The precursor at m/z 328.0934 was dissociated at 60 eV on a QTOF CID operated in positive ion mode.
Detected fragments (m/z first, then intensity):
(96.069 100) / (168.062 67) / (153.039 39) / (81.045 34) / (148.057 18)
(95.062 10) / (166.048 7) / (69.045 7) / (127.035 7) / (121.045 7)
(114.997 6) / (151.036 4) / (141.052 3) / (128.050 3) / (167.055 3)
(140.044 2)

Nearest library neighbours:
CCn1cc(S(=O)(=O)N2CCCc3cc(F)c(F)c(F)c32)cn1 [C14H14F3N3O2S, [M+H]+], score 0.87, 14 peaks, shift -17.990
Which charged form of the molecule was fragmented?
[M+H]+
What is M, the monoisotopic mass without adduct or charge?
327.0853
Formula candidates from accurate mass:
C16H13N3O5 (+1.8 ppm), C14H15F2N3O2S (+2.5 ppm), C14H18FN3OS2 (-4.3 ppm), C11H19ClF5NS (+4.4 ppm), C16H13F4NO2 (-6.5 ppm); 70 CHNOPSFCl formulas within 10 ppm
Q: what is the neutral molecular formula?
C14H15F2N3O2S
Tentative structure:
CCn1cc(S(=O)(=O)N2CCCc3cc(F)c(F)cc32)cn1
